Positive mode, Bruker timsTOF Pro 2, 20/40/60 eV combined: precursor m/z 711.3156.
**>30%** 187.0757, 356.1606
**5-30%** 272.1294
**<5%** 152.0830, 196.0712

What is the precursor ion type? [2M+H]+. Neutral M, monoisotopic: 355.1532. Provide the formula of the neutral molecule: C19H21N3O4. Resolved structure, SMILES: c12c(C)ccc(C)c1oc(C(=O)N1CC(O)CC1c1nc(C)no1)c2C. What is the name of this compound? (3R,5R)-5-(3-methyl-1,2,4-oxadiazol-5-yl)-1-(3,4,7-trimethyl-1-benzofuran-2-carbonyl)pyrrolidin-3-ol.
